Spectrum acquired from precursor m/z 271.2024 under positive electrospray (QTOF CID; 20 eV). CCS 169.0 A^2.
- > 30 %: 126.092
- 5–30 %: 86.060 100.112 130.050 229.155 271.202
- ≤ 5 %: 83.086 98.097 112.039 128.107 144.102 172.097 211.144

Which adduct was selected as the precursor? [M+H]+
Mass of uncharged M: 270.1943
Elemental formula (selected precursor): C14H27N2O3+
For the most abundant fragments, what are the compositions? 229.155 C11H21N2O3+, 130.050 C5H8NO3+, 126.092 C7H12NO+, 100.112 C6H14N+, 86.060 C4H8NO+
Which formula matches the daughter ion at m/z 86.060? C4H8NO+
What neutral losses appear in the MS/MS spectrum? C3H6 (propene) to 229.155
Formula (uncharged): C14H26N2O3
What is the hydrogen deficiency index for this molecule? 3
What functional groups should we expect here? ester; urea
In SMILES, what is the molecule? CC(C)OC(=O)CCCNC(=O)N1CCCCCC1
Can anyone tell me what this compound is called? propan-2-yl 4-[(azepane-1-carbonyl)amino]butanoate
